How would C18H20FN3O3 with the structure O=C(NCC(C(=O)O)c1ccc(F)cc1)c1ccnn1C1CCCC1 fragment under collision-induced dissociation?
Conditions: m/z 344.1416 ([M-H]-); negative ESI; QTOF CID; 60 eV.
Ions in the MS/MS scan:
65.014 9 C3HN2-
67.031 97 C3H3N2-
108.082 100
110.036 2 C4H4N3O-
Collision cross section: 184.3
